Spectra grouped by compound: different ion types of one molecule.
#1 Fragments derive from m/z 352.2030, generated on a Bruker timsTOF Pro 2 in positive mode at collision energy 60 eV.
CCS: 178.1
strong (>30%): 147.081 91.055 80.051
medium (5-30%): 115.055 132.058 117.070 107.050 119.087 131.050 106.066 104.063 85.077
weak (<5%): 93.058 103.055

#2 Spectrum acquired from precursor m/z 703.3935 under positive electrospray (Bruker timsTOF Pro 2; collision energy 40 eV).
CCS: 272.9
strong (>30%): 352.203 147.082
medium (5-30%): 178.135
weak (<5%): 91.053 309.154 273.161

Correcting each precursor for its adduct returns 351.1957 from 352.2030 as [M+H]+, 351.1931 from 703.3935 as [2M+H]+.
{"formula": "C21H25N3O2", "fragments": "from the [M+H]+ precursor, 147.081 C10H11O+; 117.070 C9H9+; 115.055 C9H7+; 91.055 C7H7+; 80.051 C5H6N+", "smiles": "c1(CN2CCN(C(=O)C3CCc4cc(OC)ccc43)CC2)ccncc1"}
